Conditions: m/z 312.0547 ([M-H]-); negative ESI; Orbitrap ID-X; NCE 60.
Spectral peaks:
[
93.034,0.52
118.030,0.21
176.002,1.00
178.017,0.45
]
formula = C16H12ClN3O2
name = MBCQ
smiles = c1(NCc2ccc3c(c2)OCO3)ncnc2ccc(Cl)cc12
